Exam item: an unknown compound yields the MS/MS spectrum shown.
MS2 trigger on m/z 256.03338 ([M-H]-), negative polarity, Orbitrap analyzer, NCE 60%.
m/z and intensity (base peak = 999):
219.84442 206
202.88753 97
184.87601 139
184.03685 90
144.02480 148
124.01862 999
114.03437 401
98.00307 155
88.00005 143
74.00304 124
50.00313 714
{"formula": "C10H6F3N3O2", "smiles": "O=C(O)c1nnn(-c2ccccc2)c1C(F)(F)F"}
